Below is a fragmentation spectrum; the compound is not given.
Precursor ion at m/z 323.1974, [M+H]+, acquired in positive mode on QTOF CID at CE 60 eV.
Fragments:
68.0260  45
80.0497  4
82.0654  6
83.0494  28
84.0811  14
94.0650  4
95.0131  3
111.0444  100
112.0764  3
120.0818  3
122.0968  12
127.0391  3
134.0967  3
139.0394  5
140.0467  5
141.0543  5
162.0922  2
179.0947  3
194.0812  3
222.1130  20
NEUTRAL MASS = 322.1893
PRECURSOR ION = C17H27N2O4+
FRAGMENTS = 111.0444 C6H7O2+; 83.0494 C5H7O+; 68.0260 C4H4O+
DIAGNOSTIC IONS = 84.0811 = tetrahydropyridinium (piperidine type)
FORMULA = C17H26N2O4
RDBE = 6
GROUPS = amide, methoxy, tertiary amine, piperidine
SMILES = COc1coc(CN2CCCCC2C(=O)NC(C)(C)C)cc1=O
NAME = N-tert-butyl-1-[(5-methoxy-4-oxo-4H-pyran-2-yl)methyl]piperidine-2-carboxamide
